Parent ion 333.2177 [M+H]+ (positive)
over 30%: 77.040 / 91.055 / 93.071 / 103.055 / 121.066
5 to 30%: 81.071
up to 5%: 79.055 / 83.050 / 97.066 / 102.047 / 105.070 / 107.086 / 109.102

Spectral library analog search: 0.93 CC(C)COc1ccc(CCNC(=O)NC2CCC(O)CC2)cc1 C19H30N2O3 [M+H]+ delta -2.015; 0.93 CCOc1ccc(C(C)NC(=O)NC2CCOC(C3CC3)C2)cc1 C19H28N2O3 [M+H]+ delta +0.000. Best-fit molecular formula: C19H28N2O3. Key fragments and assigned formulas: 121.066 C8H9O+; 103.055 C8H7+; 93.071 C7H9+; 91.055 C7H7+; 77.040 C6H5+. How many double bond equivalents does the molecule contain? 7. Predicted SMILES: CC(NC(=O)N1CC2(CCOCC2)C1C(C)C)c1cccc(O)c1. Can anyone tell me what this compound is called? N-[(1S)-1-(3-hydroxyphenyl)ethyl]-1-(propan-2-yl)-7-oxa-2-azaspiro[3.5]nonane-2-carboxamide. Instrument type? Bruker timsTOF Pro 2. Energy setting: 60 eV. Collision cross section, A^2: 184.1.
